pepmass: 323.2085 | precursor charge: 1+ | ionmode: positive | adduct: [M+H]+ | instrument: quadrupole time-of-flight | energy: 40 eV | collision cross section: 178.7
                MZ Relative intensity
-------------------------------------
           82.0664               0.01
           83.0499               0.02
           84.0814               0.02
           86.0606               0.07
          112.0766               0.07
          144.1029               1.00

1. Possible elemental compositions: C16H26N4O3 (+2.3 ppm), C11H27ClN8O (+4.9 ppm), C11H24F2N8O (-9.0 ppm); 17 CHNOPSFCl formulas within 10 ppm
2. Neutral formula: C16H26N4O3
3. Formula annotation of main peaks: 144.1029 C7H14NO2+, 112.0766 C6H10NO+, 86.0606 C4H8NO+
4. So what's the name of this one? N-(1-cyclopentyl-1H-pyrazol-5-yl)-2-[(2S,4R)-2-(hydroxymethyl)-4-methoxypyrrolidin-1-yl]acetamide
5. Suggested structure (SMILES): COC1CC(CO)N(CC(=O)Nc2ccnn2C2CCCC2)C1
